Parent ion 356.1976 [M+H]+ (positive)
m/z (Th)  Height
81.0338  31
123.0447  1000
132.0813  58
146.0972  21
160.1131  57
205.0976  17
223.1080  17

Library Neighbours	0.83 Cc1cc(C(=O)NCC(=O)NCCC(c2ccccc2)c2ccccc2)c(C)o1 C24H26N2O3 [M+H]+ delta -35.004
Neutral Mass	355.1896
Candidate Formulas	C17H26FN3O4 (-1.2 ppm), C20H25N3O3 (+2.1 ppm), C17H29ClF3NO (+3.8 ppm), C15H31FNO5P (-5.8 ppm); 42 CHNOPSFCl formulas within 10 ppm
Formula	C20H25N3O3
Precursor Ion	C20H26N3O3+
Fragments	160.1131 C11H14N+, 132.0813 C9H10N+, 123.0447 C7H7O2+, 81.0338 C5H5O+
Smiles	Cc1cc(C(=O)NCC(=O)NCCN2CCCc3ccccc32)c(C)o1
Instrument	Bruker timsTOF Pro 2
Collision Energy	40 eV
Ccs	185.1
